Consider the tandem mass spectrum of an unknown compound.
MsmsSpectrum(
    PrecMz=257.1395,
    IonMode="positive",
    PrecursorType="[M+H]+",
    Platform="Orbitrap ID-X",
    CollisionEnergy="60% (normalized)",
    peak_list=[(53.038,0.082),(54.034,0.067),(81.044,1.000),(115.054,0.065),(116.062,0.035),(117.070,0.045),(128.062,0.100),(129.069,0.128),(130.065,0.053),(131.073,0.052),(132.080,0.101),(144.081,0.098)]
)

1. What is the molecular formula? C14H16N4O
2. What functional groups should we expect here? amide; primary amine; benzene ring; pyrazole
3. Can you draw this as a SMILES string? NC1c2ccccc2CC1NC(=O)Cn1cccn1
4. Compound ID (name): N-[(1R,2R)-1-amino-2,3-dihydro-1H-inden-2-yl]-2-(1H-pyrazol-1-yl)acetamide
